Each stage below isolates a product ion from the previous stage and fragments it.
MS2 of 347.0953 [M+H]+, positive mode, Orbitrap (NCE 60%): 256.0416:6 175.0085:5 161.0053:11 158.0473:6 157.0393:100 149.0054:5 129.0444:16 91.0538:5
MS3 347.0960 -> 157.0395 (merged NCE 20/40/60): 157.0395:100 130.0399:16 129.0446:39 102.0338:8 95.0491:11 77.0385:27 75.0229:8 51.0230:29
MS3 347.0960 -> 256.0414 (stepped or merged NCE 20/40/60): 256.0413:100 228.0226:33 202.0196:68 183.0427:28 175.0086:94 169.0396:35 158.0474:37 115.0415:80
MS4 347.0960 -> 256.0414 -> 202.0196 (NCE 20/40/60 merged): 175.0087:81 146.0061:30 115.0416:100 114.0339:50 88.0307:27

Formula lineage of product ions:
C19H15N4OS+ -(C7H7)-> C12H8N4OS+ -(C2H2N2)-> C10H6N2OS+
1. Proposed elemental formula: C19H14N4OS
2. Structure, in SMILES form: c1ccc(CCc2nnc3sc(-c4cc5ccccc5o4)nn23)cc1
